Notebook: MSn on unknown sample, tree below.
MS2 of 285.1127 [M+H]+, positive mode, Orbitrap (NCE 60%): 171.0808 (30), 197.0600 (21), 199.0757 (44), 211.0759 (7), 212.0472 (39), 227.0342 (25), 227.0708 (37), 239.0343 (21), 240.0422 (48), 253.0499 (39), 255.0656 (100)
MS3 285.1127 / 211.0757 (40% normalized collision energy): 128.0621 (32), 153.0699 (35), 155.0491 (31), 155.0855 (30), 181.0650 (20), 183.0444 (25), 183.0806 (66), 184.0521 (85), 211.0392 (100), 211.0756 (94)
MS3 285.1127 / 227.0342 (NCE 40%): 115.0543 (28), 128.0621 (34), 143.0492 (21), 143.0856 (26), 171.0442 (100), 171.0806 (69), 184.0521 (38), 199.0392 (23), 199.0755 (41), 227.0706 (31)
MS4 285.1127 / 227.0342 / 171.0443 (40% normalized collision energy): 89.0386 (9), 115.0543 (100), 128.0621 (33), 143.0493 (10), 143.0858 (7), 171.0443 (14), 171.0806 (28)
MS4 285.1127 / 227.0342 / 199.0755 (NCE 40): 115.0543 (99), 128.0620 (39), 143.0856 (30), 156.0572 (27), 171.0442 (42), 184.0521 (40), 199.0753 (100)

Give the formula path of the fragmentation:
C17H17O4+, minus C3H6O2 gives C14H11O2+
C17H17O4+, minus C4H10 gives C13H7O4+, minus C2O2 gives C11H7O2+
From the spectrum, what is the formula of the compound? C17H16O4. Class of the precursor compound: Phenylpropanoids and polyketides > Coumarins and derivatives > Furanocoumarins. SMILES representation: C=CC(C)(C)c1c2ccoc2c(OC)c2oc(=O)ccc12. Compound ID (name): Benahorin. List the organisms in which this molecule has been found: Ruta pinnata.
